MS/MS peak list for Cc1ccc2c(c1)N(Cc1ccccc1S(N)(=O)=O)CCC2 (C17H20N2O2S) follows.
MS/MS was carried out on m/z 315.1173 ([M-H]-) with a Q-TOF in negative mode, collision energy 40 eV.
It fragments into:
315.116(1.00)
146.098(0.73)
142.067(0.28)
144.081(0.28)
141.003(0.26)
169.019(0.23)
170.028(0.19)
168.014(0.18)
79.983(0.05)
118.031(0.05)
93.036(0.04)
153.000(0.04)
77.965(0.04)
105.060(0.03)
